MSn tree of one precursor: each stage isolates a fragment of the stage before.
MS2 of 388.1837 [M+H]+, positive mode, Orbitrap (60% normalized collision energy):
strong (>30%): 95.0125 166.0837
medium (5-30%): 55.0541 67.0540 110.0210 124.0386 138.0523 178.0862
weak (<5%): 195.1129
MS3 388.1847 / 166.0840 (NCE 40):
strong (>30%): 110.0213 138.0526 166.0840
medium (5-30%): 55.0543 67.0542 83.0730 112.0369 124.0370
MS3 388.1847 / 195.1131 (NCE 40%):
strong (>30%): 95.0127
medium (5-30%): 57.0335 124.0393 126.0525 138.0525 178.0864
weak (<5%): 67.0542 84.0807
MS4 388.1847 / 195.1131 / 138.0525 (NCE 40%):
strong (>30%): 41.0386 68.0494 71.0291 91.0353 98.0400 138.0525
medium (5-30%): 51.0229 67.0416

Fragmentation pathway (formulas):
C18H25F3N3O3+, minus C11H14N2O3 gives C7H11F3N+
C18H25F3N3O3+, minus C8H10F3NO gives C10H15N2O2+
Formula: C18H24F3N3O3
Enter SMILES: O=C(NC1CCN(C(=O)c2ccco2)CC1)C1CCCN(CC(F)(F)F)C1
